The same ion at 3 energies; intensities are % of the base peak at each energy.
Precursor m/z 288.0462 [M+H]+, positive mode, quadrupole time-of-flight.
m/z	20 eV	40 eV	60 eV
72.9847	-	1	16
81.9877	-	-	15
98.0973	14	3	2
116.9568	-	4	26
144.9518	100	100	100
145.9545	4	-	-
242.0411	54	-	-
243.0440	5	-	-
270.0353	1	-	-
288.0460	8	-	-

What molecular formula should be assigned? C12H14ClNO3S
Structure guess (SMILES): CC1CCC(C(=O)O)N(C(=O)c2sccc2Cl)C1
